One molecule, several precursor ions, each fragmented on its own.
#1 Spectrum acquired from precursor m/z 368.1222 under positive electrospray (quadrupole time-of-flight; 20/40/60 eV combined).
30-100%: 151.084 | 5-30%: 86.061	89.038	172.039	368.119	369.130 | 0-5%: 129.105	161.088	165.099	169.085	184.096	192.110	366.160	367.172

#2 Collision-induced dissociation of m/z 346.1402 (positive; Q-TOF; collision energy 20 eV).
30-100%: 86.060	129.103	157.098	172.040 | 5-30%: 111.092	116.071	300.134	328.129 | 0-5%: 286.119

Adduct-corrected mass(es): 345.1330 from 368.1222 as [M+Na]+; 345.1329 from 346.1402 as [M+H]+.
Formula	C17H19N3O5
Fragments	from the [M+H]+ precursor, 300.134 C16H18N3O3+; 172.040 C10H6NO2+; 157.098 C7H13N2O2+; 129.103 C6H13N2O+; 86.060 C4H8NO+
Smiles	CC(=O)NCCN(C(=O)c1ccc(-c2cnco2)cc1)C(C)C(=O)O
